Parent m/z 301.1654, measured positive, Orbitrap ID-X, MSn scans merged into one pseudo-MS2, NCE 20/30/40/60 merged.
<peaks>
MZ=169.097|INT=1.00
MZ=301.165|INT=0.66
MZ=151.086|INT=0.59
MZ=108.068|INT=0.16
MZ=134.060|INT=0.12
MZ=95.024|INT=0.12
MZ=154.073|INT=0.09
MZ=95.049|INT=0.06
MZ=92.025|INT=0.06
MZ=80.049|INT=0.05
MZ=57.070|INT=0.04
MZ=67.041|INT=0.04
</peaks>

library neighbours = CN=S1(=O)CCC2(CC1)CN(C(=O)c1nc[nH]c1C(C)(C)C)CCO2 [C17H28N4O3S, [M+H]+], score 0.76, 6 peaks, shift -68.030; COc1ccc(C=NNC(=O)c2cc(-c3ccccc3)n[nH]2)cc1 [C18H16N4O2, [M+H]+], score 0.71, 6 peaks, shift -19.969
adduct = [M+H]+
candidate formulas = C12H25FO7 (-1.0 ppm), C16H20N4O2 (-1.7 ppm), C9H17FN10O (+3.5 ppm); 14 CHNOPSFCl formulas within 5 ppm
formula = C16H20N4O2
smiles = c1cc(OC)ccc1C=NNC(=O)c1cc(C(C)(C)C)[nH]n1
